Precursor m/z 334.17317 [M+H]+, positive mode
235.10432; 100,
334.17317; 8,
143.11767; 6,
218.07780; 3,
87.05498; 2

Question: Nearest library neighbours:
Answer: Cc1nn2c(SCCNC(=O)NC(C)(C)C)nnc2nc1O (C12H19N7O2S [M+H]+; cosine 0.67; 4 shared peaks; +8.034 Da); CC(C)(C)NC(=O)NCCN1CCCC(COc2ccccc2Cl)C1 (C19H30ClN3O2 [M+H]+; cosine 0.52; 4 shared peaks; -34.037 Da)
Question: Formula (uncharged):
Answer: C18H21F2N3O
Question: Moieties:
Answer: urea; benzene ring; aryl fluoride
Question: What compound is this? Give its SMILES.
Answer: CC(C)(C)NC(=O)N1CCn2cccc2C1c1ccc(F)c(F)c1
Question: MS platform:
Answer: Orbitrap ID-X
Question: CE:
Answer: 15% (normalized)
